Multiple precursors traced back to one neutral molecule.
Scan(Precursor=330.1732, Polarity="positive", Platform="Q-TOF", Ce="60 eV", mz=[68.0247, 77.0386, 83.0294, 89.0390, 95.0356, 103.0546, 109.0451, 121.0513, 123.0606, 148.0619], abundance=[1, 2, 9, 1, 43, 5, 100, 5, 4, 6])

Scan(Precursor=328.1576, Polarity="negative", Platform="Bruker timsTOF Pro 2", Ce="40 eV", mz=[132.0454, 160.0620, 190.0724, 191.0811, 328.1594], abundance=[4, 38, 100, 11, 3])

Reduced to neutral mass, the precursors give 329.1659 from 330.1732 as [M+H]+; 329.1649 from 328.1576 as [M-H]-.
Q: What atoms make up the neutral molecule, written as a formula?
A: C17H20FN5O
Q: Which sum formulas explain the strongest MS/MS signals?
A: from the [M+H]+ precursor, 148.0619 C6H6N5+, 123.0606 C8H8F+, 121.0513 C5H5N4+, 109.0451 C7H6F+, 103.0546 C8H7+
Q: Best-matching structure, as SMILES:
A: COCc1cc(NCC(C)(C)c2ccc(F)cc2)n2ncnc2n1
